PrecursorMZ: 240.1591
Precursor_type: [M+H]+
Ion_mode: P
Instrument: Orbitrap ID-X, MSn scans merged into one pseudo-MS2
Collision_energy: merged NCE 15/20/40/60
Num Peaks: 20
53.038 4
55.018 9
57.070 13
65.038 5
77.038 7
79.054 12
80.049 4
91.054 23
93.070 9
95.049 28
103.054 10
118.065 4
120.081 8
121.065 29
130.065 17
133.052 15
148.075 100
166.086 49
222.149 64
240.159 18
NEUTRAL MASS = 239.1521
CANDIDATE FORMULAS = C11H23F2NS (-0.4 ppm), C13H21NO3 (-1.3 ppm), C7H22N5O2P (+3.0 ppm); 5 CHNOPSFCl formulas within 5 ppm
FORMULA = C13H21NO3
CLASS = Benzenoids > Benzene and substituted derivatives > Benzyl alcohols
SMILES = CC(C)(C)NCC(O)c1ccc(O)c(CO)c1
NAME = Salbutamol
